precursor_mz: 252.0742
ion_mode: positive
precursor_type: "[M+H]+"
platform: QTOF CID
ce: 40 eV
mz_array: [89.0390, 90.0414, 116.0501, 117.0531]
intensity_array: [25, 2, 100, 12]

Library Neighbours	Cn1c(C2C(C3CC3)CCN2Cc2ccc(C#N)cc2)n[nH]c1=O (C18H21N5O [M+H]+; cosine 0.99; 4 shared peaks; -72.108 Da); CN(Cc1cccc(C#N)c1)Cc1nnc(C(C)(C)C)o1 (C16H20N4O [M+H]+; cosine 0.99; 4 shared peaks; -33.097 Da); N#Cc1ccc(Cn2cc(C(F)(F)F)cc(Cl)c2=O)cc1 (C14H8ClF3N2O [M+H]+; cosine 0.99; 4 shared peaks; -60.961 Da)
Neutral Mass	251.0670
Candidate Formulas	C12H8F3N3 (-0.4 ppm), C10H5N9 (+0.5 ppm), C7H14FN5S2 (-2.2 ppm), C9H17NO3S2 (+7.7 ppm), C11H13ClF3N (-7.7 ppm); 15 CHNOPSFCl formulas within 10 ppm
Formula	C12H8F3N3
Fragments	116.0501 C8H6N+, 89.0390 C7H5+
Groups	nitrile, benzene ring, pyrazole, trifluoromethyl
Smiles	N#Cc1ccc(Cn2ccc(C(F)(F)F)n2)cc1
